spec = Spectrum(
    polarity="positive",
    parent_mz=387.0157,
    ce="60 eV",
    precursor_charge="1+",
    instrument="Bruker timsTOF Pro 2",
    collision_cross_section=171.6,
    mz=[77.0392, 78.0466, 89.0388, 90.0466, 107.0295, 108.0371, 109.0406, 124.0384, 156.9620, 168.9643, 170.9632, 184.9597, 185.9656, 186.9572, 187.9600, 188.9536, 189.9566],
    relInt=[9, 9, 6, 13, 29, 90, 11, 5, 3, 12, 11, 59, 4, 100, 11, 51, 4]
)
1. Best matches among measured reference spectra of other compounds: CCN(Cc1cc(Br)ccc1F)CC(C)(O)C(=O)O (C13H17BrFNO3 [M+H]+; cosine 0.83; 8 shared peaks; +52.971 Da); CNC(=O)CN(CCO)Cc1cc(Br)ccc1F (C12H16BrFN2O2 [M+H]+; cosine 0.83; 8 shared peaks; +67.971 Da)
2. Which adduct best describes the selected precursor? [M+H]+
3. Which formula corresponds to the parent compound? C15H13BrF2N2O3
4. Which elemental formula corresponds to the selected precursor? C15H14BrF2N2O3+
5. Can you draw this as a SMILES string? O=c1c2c(ncn1Cc1cccc(Br)c1OC(F)F)CCOC2
6. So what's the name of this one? 3-{[3-bromo-2-(difluoromethoxy)phenyl]methyl}-3H,4H,5H,7H,8H-pyrano[4,3-d]pyrimidin-4-one
